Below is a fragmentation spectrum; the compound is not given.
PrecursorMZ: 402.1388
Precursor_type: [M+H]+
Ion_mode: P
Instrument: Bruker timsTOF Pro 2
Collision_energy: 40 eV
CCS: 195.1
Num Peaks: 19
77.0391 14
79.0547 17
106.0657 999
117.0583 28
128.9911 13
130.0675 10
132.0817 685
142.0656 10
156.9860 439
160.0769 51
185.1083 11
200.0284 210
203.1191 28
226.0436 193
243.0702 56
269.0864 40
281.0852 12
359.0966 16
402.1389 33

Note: [M+H]+ assumed; M = 402.1388 - 1.0073 = 401.1315 Da.
formula_candidates=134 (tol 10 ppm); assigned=C21H21ClFN3O2; error=+2.2 ppm; rdbe=12
What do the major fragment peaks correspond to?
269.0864 C13H15ClFN2O+, loss of C8H7NO
243.0702 C11H13ClFN2O+, loss of C10H9NO
226.0436 C11H10ClFNO+, loss of C10H12N2O
200.0284 C9H8ClFNO+, loss of C12H14N2O
156.9860 C7H3ClFO+, loss of C14H19N3O
Fragment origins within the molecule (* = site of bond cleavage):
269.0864 *CC(*)N1CCN(C(=O)c2c(F)cccc2Cl)CC1
243.0702 *N1CCN(C(=O)c2c(F)cccc2Cl)CC1
226.0436 *CCN(CC*)C(=O)c1c(F)cccc1Cl
156.9860 *C(=O)c1c(F)cccc1Cl
The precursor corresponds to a C21H21ClFN3O2 species with structure O=C1Nc2ccccc2CCC1N1CCN(C(=O)c2c(F)cccc2Cl)CC1.
